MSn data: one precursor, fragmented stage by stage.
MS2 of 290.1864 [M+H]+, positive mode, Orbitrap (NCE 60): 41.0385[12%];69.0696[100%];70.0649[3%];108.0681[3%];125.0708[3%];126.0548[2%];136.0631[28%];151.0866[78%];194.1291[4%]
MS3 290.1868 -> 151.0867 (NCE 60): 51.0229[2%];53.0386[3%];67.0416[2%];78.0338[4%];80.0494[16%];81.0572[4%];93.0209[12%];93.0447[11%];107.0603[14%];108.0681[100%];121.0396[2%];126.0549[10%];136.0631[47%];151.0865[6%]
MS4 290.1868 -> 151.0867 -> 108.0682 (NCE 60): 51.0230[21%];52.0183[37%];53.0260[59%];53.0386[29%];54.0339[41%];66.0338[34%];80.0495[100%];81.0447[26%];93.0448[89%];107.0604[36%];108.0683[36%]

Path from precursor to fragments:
C16H24N3O2+ -(C8H13NO)-> C8H11N2O+ -(C2H3O)-> C6H8N2+
- Neutral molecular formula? C16H23N3O2
- SMILES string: COc1ccc(N2CCN(C(=O)C3CCCC3)CC2)nc1
